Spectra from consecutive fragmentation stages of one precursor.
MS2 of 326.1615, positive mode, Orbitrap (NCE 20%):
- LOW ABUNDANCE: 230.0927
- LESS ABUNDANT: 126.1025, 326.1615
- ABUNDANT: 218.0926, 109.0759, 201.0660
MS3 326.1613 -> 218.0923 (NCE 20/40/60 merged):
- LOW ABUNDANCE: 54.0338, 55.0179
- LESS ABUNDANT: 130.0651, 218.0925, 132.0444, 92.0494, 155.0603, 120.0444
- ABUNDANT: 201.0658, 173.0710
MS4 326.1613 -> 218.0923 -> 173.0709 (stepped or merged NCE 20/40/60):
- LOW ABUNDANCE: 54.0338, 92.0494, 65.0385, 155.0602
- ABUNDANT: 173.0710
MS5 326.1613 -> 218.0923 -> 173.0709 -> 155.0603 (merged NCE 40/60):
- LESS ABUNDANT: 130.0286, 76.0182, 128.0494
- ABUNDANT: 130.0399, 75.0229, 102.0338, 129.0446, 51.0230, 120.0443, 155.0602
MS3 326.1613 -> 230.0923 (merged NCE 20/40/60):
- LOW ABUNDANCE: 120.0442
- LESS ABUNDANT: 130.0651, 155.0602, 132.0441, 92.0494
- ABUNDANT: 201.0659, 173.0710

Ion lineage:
C17H20N5O2+ -(C6H8N2)-> C11H12N3O2+ -(CH3NO)-> C10H9N2O+ -(H2O)-> C10H7N2+
C17H20N5O2+ -(C5H8N2)-> C12H12N3O2+
{"adduct": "[M+H]+", "formula": "C17H19N5O2", "smiles": "Cc1n[nH]c(C)c1CNC(=O)CCc1nc(=O)c2ccccc2[nH]1"}
